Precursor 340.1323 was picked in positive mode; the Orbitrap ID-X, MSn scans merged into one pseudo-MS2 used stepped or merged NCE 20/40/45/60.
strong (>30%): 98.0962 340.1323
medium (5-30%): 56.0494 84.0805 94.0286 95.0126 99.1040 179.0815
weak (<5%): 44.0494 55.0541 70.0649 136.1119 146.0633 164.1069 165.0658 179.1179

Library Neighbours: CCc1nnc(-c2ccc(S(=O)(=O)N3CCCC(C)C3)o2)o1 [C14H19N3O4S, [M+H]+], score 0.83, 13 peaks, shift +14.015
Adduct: [M+H]+
Formula: C15H21N3O4S
Fragments: 179.0815 C9H11N2O2+, 99.1040 C6H13N+, 98.0962 C6H12N+, 94.0286 C5H4NO+, 84.0805 C5H10N+, 56.0494 C3H6N+, 55.0541 C4H7+
Smiles: CC1CCN(S(=O)(=O)c2ccc(-c3nnc(C(C)C)o3)o2)CC1
Name: 4-METHYL-1-({5-[5-(PROPAN-2-YL)-1,3,4-OXADIAZOL-2-YL]FURAN-2-YL}SULFONYL)PIPERIDINE
